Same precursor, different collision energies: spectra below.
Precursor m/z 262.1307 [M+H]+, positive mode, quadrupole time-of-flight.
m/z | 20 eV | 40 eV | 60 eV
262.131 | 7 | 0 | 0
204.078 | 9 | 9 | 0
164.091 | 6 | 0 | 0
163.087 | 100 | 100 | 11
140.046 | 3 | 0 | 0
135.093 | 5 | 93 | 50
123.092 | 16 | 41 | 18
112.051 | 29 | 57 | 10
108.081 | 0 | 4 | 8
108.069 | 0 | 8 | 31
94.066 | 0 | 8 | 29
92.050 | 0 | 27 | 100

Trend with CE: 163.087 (C9H11N2O+) dominant early, 92.050 (C6H6N+) dominant late.
- Assigned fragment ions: 163.087 C9H11N2O+, 135.093 C8H11N2+, 123.092 C7H11N2+, 112.051 C4H6N3O+, 108.069 C6H8N2+, 94.066 C6H8N+, 92.050 C6H6N+
- Which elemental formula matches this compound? C12H15N5O2
- So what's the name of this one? N-methyl-2-(4-methyl-5-oxo-4,5-dihydro-1H-1,2,4-triazol-1-yl)-N-(5-methylpyridin-2-yl)acetamide
- Inferred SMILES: n1(C)cnn(CC(=O)N(C)c2ccc(C)cn2)c1=O
